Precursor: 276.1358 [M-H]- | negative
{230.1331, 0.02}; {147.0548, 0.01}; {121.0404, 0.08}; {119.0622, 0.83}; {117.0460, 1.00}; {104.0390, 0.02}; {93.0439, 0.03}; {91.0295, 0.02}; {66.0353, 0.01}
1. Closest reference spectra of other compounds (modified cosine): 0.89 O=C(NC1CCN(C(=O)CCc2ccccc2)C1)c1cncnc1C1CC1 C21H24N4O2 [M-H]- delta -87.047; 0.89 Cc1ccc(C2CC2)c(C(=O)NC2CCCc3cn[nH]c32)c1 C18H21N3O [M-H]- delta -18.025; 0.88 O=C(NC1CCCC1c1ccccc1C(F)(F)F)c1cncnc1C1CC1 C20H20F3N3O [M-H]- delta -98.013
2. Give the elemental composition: C14H19N3O3
3. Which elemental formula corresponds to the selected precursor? C14H18N3O3-
4. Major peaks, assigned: 121.0404 C6H5N2O-, 119.0622 C7H7N2-, 117.0460 C7H5N2-
5. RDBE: 7
6. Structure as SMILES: O=C(NC(CC(C)C)C(=O)O)c1ccnc2c1CCN2
7. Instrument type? Bruker timsTOF Pro 2
8. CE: 60 eV
9. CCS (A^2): 170.6
